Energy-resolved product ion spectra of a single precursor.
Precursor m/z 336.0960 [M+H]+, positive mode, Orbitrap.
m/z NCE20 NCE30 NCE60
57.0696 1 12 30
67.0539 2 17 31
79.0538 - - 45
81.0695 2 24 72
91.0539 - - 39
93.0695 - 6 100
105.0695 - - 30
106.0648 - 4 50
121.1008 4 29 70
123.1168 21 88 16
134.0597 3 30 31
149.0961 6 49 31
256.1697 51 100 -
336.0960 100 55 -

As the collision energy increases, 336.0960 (C17H23BrNO+) gives way to 93.0695 (C7H9+) as the dominant ion.
{"fragments": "256.1697 C17H22NO+; 149.0961 C10H13O+; 134.0597 C8H8NO+; 123.1168 C9H15+; 121.1008 C9H13+; 106.0648 C7H8N+; 93.0695 C7H9+; 91.0539 C7H7+", "formula": "C17H22BrNO", "smiles": "Cc1cccc(NC(=O)C23CCC(C)(C2Br)C3(C)C)c1"}
